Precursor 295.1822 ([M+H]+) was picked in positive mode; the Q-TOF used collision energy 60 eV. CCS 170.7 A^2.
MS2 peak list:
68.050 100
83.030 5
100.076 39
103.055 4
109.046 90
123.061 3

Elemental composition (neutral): C16H23FN2O2. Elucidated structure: COC1CNC(C(=O)NCC(C)(C)c2cccc(F)c2)C1.
